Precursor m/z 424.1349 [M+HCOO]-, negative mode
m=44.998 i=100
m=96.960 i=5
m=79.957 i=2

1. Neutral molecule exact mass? 379.1366
2. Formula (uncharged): C18H22FN3O3S
3. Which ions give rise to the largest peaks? 96.960 HO4S-
4. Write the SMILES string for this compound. Cn1cc(C2CS(=O)(=O)CCCN2C(=O)CCc2ccccc2F)cn1
5. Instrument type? Orbitrap ID-X, MSn scans merged into one pseudo-MS2
6. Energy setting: NCE 15/20/40/60 merged
